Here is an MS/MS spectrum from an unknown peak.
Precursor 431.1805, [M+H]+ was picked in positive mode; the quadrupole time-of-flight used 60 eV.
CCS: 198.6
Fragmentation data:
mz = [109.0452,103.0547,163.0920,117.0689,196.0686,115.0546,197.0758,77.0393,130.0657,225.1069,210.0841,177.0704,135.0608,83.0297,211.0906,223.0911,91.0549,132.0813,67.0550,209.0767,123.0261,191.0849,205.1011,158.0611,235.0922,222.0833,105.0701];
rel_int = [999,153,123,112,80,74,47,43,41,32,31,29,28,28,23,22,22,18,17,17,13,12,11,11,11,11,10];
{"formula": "C23H27FN2O3S", "smiles": "CN(C)S(=O)(=O)c1cccc2c1CCN(C(=O)C1(c3cccc(F)c3)CCCC1)C2"}
